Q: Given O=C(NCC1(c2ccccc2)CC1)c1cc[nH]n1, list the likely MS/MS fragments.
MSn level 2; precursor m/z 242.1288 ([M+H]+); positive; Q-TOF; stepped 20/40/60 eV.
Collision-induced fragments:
91.056/0.39 <C7H7+>, 95.025/1.00 <C4H3N2O+>, 103.055/0.07 <C8H7+>, 112.051/0.21 <C4H6N3O+>, 115.055/0.06 <C9H7+>, 116.063/0.08 <C9H8+>, 128.063/0.02 <C10H8+>, 129.070/0.06 <C10H9+>, 131.086/0.33 <C10H11+>, 148.113/0.29 <C10H14N+>, 242.130/0.06 <C14H16N3O+>
CCS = 154.8
